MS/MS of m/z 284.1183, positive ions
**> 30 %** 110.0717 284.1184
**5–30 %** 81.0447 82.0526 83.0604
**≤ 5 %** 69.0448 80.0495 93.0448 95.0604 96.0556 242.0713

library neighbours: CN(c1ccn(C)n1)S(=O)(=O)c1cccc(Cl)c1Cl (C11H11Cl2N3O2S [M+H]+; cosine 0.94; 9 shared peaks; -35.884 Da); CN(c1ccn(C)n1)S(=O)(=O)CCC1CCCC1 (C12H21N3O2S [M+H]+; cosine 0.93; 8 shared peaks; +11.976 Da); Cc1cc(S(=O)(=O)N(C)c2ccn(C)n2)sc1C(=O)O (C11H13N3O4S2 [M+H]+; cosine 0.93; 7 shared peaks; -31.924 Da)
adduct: [M+H]+
formula: C11H17N5O2S
precursor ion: C11H18N5O2S+
smiles: CC(C)n1cc(S(=O)(=O)N(C)c2ccn(C)n2)cn1
instrument: Bruker timsTOF Pro 2
collision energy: stepped 20/40/60 eV
ccs: 164.2
